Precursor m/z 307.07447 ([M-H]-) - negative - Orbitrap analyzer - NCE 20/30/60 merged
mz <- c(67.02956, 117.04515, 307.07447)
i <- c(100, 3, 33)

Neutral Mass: 308.0829
Formula: C17H13ClN4
Smiles: Clc1cccc(C(c2ccc3nc[nH]c3c2)n2ccnc2)c1
Name: Liarozole
